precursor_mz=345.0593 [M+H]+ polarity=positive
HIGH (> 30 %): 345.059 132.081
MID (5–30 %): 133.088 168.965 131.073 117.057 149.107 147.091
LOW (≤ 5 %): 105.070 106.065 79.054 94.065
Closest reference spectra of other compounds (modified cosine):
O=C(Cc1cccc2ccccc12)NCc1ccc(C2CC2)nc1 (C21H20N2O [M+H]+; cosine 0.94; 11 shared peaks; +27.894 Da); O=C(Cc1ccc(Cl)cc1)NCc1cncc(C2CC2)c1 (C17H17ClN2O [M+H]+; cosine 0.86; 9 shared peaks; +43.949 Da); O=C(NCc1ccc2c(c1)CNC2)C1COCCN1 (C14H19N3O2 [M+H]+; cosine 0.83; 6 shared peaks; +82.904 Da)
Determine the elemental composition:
C17H17BrN2O
For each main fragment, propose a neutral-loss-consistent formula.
168.965 C7H6Br+; 133.088 C9H11N+; 132.081 C9H10N+; 131.073 C9H9N+; 117.057 C8H7N+
What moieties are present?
amide; benzene ring; pyridine; aryl bromide
In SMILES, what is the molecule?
C(NC(=O)Cc1ccc(Br)cc1)c1ccc(C2CC2)nc1
Structure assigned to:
2-(4-bromophenyl)-N-[(6-cyclopropylpyridin-3-yl)methyl]acetamide
Which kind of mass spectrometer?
Orbitrap ID-X
Collision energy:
NCE 15/20/60 merged
